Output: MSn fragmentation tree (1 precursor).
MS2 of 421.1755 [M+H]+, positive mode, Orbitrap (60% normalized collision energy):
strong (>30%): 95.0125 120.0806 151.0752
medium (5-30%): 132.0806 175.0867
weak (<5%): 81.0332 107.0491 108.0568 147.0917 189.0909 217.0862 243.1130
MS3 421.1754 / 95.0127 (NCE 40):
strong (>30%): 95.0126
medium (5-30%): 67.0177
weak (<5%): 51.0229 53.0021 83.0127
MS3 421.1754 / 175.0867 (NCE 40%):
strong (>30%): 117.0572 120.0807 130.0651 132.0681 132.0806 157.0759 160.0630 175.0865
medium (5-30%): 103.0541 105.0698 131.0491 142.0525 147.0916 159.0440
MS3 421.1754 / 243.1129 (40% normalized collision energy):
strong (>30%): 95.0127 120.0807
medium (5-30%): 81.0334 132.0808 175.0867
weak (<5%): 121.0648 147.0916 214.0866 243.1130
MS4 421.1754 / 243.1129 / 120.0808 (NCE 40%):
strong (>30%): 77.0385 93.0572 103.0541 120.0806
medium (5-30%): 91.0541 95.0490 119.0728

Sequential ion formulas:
C24H25N2O5+, minus C19H22N2O3 gives C5H3O2+
C24H25N2O5+, minus C14H14O4 gives C10H11N2O+
C24H25N2O5+, minus C10H10O3 gives C14H15N2O2+, minus C6H5NO2 gives C8H10N+
Formula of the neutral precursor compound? C24H24N2O5. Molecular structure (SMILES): COc1ccc(CC(=O)Nc2ccc3c(c2)CN(C(=O)c2ccco2)CC3)cc1OC.
